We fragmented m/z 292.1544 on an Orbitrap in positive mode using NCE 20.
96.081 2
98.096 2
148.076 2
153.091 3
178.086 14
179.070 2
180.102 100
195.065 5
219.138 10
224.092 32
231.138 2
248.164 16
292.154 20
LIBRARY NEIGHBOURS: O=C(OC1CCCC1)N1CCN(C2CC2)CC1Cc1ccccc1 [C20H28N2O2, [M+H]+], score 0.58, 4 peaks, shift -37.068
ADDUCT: [M+H]+
FORMULA: C16H21NO4
FRAGMENTS: 248.164 C15H22NO2+, 224.092 C11H14NO4+, 195.065 C10H11O4+, 180.102 C10H14NO2+, 178.086 C10H12NO2+
SMILES: COc1cc(OC)cc(C(C(=O)O)N2CC=C(C)CC2)c1
